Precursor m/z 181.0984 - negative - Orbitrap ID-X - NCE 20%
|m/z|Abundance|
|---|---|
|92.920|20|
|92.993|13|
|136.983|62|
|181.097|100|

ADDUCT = [M-H]-
CANDIDATE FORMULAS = C9H14N2O2 (+0.8 ppm)
FORMULA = C9H14N2O2
